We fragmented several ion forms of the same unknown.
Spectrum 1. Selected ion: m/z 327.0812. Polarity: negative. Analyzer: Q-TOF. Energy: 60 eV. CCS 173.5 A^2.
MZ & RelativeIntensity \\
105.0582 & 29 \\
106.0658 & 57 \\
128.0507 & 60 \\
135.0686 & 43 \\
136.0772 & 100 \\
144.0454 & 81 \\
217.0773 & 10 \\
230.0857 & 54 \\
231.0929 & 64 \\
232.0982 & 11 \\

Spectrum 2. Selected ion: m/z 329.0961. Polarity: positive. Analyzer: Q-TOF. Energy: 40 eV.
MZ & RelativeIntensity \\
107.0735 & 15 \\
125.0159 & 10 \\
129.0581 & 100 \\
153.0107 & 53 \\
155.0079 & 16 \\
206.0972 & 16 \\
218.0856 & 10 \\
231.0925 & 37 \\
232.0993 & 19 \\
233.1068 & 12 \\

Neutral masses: 328.0885 from 327.0812 as [M-H]-, 328.0888 from 329.0961 as [M+H]+.
FORMULA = C17H16N2O3S
FRAGMENTS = from the [M+H]+ precursor, 129.0581 C9H7N+; 107.0735 C7H9N+
SMILES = COCc1cccc(NS(=O)(=O)c2cccc3ncccc23)c1
NAME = N-[3-(methoxymethyl)phenyl]quinoline-5-sulfonamide
